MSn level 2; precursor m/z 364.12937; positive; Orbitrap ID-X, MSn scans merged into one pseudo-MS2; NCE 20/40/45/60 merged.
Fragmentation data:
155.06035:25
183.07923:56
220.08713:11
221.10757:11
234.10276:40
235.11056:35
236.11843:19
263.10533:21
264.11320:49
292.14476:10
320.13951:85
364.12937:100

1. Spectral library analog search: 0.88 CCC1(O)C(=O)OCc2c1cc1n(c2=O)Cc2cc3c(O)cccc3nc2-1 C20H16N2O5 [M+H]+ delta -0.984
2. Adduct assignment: [M+H]+
3. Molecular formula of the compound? C20H17N3O4
4. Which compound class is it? Camptothecins
5. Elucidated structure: C1(=O)OCc2c(cc3n(c2=O)Cc2cc4c(N)cccc4nc2-3)C1(O)CC
6. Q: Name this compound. 9-Aminocamptothecin
